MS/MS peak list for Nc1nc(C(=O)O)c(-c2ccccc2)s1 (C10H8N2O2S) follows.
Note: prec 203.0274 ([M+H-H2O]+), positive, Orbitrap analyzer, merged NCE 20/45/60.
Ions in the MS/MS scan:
89.038 100; 121.010 20; 133.010 19; 175.032 18; 148.021 15; 116.049 15
59.990 8; 69.974 8; 151.021 5; 160.022 4; 203.027 4; 142.052 4
